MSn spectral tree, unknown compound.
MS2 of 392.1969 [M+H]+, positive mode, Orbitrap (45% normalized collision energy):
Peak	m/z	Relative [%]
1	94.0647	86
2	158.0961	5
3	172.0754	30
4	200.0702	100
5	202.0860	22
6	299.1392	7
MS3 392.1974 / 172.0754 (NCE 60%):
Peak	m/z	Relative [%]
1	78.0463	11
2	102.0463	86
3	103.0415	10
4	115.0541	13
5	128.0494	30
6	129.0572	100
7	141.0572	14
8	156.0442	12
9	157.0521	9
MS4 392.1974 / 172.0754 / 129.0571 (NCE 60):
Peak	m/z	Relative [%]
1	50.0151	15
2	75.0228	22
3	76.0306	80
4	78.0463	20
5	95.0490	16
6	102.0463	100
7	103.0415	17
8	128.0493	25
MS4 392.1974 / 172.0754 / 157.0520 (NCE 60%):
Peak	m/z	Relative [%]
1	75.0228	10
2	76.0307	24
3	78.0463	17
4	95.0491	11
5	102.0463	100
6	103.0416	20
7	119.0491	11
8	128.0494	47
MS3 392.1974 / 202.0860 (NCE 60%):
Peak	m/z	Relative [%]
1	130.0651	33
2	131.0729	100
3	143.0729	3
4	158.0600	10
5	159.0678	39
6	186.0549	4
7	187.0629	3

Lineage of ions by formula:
C23H26N3O3+, minus C12H16N2O2 gives C11H10NO+, minus C2H3O gives C9H7N+
C23H26N3O3+, minus C12H16N2O2 gives C11H10NO+, minus CH3 gives C10H7NO+
C23H26N3O3+, minus C11H14N2O gives C12H12NO2+
1. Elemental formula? C23H25N3O3
2. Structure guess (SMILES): COc1ccc2cc(C(=O)N3CCC(O)(Cc4ccncc4)CC3)c(C)nc2c1
